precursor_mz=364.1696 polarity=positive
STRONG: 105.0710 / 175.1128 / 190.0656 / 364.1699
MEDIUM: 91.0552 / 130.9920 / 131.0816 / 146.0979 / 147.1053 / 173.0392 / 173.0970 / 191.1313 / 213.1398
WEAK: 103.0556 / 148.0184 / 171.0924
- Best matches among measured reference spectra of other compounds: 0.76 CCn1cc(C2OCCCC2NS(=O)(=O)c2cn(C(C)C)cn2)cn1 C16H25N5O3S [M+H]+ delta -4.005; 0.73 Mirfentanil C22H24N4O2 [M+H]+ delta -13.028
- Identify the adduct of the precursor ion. [M+H]+
- MONOISOTOPIC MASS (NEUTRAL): 363.1617
- Give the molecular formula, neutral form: C18H25N3O3S
- Putative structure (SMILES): c1(S(=O)(=O)NC2CCCOC2c2ccc(C)cc2)cn(C(C)C)cn1
- Instrument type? Bruker timsTOF Pro 2
- Which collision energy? stepped 20/40/60 eV
- CCS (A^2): 183.1
